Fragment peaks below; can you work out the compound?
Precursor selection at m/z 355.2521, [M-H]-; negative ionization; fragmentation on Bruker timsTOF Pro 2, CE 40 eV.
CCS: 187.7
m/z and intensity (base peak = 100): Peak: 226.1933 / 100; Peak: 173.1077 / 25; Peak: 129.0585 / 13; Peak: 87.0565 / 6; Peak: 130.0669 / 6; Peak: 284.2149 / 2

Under [M-H]-, neutral M equals 355.2521 + 1.0073 = 356.2594 Da.
Elemental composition C21H32N4O (+5.0 ppm, RDBE 8), picked from 16 formulas within 10 ppm.
The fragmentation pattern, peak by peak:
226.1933 C12H24N3O-, loss of C9H7N
173.1077 C11H13N2-, loss of C10H18N2O
130.0669 C9H8N-, loss of C12H23N3O
129.0585 C9H7N-, loss of C12H24N3O
87.0565 C3H7N2O-, loss of C18H24N2
Structural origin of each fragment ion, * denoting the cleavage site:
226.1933 *N(CC)C(=O)NC1CCN(CCCC)CC1
173.1077 *N(CC)Cc1ccc2[nH]ccc2c1
130.0669 *Cc1ccc2[nH]ccc2c1
129.0585 *Cc1ccc2[nH]ccc2c1
It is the C21H32N4O compound drawn as CCCCN1CCC(NC(=O)N(CC)Cc2ccc3[nH]ccc3c2)CC1.
